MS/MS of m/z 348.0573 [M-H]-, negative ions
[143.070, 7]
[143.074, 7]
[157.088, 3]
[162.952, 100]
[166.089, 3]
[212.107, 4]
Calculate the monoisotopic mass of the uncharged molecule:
349.0648
Which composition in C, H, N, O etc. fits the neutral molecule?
C15H18Cl2FNO3
Molecular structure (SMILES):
O=C(O)C(CNCc1ccc(F)c(Cl)c1Cl)C1CCOCC1
Instrument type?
Bruker timsTOF Pro 2
CE:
40 eV
CCS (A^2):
191.0
